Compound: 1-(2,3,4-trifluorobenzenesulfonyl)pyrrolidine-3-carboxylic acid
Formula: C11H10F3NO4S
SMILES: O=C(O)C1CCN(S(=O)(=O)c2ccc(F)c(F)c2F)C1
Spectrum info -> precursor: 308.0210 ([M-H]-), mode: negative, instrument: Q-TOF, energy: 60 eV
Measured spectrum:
m/e:
131.0115 111.0052 113.0217 90.9981 93.0140 136.9734 154.0108 105.0020 134.0043 77.9653 156.9804 164.9700 74.0038
rel. int.:
100 96 34 12 9 8 5 5 5 4 3 2 2
annotation:
[C6H2F3-] [C6HF2-] - [C6F-] [C6H2F-] - - [C3H5O2S-] - [NO2S-] [C6HF2NS-] - -
Collision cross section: 156.8
